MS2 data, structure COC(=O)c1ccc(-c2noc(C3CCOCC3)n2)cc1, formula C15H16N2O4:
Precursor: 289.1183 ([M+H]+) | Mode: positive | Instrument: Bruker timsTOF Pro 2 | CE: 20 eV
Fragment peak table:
DOMINANT [> 30 %] at m/z 85.066 [C5H9O+], 289.119 [C15H17N2O4+].
INTERMEDIATE [5–30 %] at m/z 67.055 [C5H7+], 113.061, 177.067 [C9H9N2O2+].
